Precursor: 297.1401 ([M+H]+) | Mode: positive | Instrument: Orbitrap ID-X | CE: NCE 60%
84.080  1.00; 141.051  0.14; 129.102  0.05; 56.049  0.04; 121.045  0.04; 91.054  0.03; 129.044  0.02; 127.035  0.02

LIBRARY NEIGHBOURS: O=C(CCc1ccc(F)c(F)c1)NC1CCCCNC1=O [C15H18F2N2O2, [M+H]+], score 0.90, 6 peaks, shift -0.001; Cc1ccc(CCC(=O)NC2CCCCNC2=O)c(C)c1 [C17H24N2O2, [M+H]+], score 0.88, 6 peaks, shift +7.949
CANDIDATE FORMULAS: C12H25ClN2O2S (+1.0 ppm), C10H18F6N2O (+1.7 ppm), C15H18F2N2O2 (-2.7 ppm), C16H22FO2P (-4.5 ppm); 13 CHNOPSFCl formulas within 5 ppm
FORMULA: C15H18F2N2O2
FRAGMENTS: 141.051 C8H7F2+; 129.102 C6H13N2O+; 121.045 C8H6F+; 84.080 C5H10N+; 56.049 C3H6N+
DIAGNOSTIC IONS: 91.054 = benzyl/tropylium
RDBE: 7
SMILES: O=C(CCc1cccc(F)c1F)NC1CCCCNC1=O
